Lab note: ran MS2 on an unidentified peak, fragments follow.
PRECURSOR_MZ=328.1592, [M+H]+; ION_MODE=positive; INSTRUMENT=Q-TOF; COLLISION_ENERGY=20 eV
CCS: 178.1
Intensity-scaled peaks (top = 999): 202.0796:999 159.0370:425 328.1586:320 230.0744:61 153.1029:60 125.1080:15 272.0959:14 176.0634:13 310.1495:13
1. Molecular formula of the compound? C14H19F2N5O2
2. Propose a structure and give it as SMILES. CC(NC(=O)c1cc(C(F)F)n(C)n1)c1nc(C(C)(C)C)no1
3. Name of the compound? N-[1-(3-tert-butyl-1,2,4-oxadiazol-5-yl)ethyl]-5-(difluoromethyl)-1-methyl-1H-pyrazole-3-carboxamide
